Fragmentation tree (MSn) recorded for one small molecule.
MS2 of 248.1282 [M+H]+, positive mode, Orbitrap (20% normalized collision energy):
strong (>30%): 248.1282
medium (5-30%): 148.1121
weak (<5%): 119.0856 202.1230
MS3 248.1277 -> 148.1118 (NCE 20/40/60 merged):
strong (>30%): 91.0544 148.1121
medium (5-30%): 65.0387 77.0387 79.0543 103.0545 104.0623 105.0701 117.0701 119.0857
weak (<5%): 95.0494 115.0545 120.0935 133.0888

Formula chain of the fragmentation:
C14H18NO3+ -(C4H4O3)-> C10H14N+
Q: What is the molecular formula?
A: C14H17NO3
Q: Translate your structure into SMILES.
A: Cc1cc(C)c(N2CC(C(=O)O)CC2=O)c(C)c1
